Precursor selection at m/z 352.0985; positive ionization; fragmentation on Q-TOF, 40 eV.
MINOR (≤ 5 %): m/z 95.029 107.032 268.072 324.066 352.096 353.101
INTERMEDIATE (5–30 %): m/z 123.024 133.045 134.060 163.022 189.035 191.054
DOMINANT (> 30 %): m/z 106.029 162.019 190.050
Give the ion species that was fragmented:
[M+H-NH3]+
Write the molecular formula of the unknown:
C20H17FN2O4
Identify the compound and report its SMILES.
CCOc1ccc(NC(=O)c2ccc(-c3ccc(F)cc3)o2)c(C(N)=O)c1
